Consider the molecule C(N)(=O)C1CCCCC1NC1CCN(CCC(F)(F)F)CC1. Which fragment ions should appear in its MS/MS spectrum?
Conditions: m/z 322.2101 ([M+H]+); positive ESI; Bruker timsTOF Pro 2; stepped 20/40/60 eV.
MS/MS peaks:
<peaks>
pic 124.037 intensité 61 (C4H5F3N+)
pic 126.053 intensité 39 (C4H7F3N+)
pic 152.069 intensité 232 (C6H9F3N+)
pic 178.085 intensité 103 (C8H11F3N+)
pic 180.101 intensité 831 (C8H13F3N+)
pic 305.185 intensité 58 (C15H24F3N2O+)
pic 322.211 intensité 999 (C15H27F3N3O+)
</peaks>
Ion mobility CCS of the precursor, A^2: 168.2
